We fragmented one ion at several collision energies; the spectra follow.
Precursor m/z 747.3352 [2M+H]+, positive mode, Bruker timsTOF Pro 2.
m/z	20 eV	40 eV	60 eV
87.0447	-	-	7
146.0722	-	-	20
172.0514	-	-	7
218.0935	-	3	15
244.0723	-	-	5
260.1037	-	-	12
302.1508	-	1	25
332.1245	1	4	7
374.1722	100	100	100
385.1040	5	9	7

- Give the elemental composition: C19H23N3O5
- 2D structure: CC(C)OC1(c2nc(-c3ccc(N4CCCOC4=O)cc3)no2)CCOC1
